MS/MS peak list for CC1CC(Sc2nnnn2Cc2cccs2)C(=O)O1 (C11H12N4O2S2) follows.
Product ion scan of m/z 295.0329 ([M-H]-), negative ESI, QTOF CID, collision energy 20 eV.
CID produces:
mass/charge | Int. %
---: | ---:
82.9958 | 22
85.0114 | 16
129.0015 | 59
131.0171 | 35
137.0178 | 100
167.0569 | 11
195.9880 | 21
295.0324 | 19
